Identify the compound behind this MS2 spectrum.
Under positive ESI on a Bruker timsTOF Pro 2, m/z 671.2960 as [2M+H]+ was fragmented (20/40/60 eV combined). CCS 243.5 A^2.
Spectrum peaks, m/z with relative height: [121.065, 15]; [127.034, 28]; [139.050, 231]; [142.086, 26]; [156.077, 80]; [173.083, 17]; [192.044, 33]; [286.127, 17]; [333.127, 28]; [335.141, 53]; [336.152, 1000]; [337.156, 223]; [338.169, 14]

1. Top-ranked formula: C17H19F2N3O2
2. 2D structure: COc1cc(C(=O)NCC2(c3c(F)cccc3F)CCC2)nn1C
